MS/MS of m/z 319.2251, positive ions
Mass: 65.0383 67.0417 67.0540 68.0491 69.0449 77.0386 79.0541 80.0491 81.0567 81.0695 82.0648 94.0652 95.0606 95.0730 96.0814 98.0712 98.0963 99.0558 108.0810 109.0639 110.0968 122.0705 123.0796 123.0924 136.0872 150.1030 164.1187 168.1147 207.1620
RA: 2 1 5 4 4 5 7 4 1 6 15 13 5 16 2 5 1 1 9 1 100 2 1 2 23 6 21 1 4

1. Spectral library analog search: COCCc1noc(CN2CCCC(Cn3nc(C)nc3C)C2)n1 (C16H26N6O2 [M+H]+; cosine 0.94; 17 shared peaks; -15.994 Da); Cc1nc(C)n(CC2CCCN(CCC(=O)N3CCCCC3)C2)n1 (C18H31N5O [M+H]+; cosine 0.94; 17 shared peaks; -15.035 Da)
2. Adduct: [M+H]+
3. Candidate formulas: C18H29F3O (+2.4 ppm), C16H26N6O (+3.2 ppm), C18H32F2S (-4.6 ppm), C15H30N2O5 (+7.4 ppm), C18H35ClS (+9.5 ppm); 14 CHNOPSFCl formulas within 10 ppm
4. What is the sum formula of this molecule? C16H26N6O
5. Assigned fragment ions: 164.1187 C9H14N3+, 136.0872 C7H10N3+, 110.0968 C7H12N+, 108.0810 C7H10N+, 95.0730 C6H9N+, 94.0652 C6H8N+, 82.0648 C5H8N+, 79.0541 C6H7+
6. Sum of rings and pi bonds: 7
7. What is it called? 3-[(3,5-dimethyl-1H-1,2,4-triazol-1-yl)methyl]-1-{[5-(propan-2-yl)-1,3,4-oxadiazol-2-yl]methyl}piperidine
8. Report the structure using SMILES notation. Cc1nc(C)n(CC2CCCN(Cc3nnc(C(C)C)o3)C2)n1
9. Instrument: Bruker timsTOF Pro 2
10. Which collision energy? 60 eV
11. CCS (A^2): 173.7
